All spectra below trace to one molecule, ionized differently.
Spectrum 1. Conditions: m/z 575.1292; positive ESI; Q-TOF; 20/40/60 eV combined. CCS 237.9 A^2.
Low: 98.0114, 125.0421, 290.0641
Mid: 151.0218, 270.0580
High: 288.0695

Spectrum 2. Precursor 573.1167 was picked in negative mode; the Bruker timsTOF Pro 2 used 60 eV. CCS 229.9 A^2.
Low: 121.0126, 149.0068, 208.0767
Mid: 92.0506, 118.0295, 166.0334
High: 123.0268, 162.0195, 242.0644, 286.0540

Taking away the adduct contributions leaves 287.0610 from 575.1292 as [2M+H]+; 287.0620 from 573.1167 as [2M-H]-.
Formula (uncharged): C15H13NO3S
Interpreted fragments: from the [2M+H]+ precursor, 288.0695 C15H14NO3S+; 270.0580 C15H12NO2S+; 151.0218 C8H7OS+
Proposed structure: O=C(O)c1cccc(NC(=O)c2cc3c(s2)CCC3)c1
What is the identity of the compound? 3-{4H,5H,6H-cyclopenta[b]thiophene-2-amido}benzoic acid
